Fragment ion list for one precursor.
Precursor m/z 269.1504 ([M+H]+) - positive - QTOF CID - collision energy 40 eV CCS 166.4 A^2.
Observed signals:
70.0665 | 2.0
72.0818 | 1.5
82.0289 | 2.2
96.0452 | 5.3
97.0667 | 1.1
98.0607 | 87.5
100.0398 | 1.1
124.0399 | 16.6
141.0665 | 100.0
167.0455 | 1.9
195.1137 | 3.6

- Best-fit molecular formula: C13H20N2O4
- Top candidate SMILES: CCC(C)(CC(=O)OC)NC(=O)c1oc(C)nc1C
